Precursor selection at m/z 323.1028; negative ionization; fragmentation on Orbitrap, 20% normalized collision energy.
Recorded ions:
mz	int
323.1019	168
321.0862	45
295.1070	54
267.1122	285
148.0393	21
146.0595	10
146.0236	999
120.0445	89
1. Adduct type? [M-H]-
2. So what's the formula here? C18H16N2O4
3. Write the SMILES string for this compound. O=C1c2ccccc2C(O)N1CCN1C(=O)c2ccccc2C1O
